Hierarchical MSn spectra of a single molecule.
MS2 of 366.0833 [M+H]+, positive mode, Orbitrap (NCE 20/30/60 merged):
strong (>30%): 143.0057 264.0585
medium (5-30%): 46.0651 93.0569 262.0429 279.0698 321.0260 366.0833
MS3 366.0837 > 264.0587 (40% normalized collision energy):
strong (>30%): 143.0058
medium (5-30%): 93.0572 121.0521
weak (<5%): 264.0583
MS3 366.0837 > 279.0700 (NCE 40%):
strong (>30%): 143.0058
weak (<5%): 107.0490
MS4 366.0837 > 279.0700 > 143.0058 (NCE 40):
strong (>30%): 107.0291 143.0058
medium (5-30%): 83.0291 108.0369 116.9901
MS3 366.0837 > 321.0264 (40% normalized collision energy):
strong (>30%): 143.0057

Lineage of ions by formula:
C17H18ClFN3OS+ -(C3H6N2S)-> C14H12ClFNO+
C17H18ClFN3OS+ -(C3H5NS)-> C14H13ClFN2O+ -(C7H8N2O)-> C7H5ClF+
C17H18ClFN3OS+ -(C2H7N)-> C15H11ClFN2OS+
FORMULA: C17H17ClFN3OS
SMILES: CCNC(=S)NN=Cc1cccc(OCc2c(F)cccc2Cl)c1
